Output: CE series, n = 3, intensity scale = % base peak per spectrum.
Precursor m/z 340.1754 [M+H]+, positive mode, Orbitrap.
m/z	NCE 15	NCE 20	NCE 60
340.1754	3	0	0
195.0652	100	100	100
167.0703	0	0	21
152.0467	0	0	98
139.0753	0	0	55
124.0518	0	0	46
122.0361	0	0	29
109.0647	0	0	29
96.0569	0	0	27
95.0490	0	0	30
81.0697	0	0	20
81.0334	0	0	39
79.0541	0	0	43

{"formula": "C17H25NO6", "smiles": "COC(=O)C(CC(C)C)NC(=O)c1cc(OC)c(OC)c(OC)c1"}
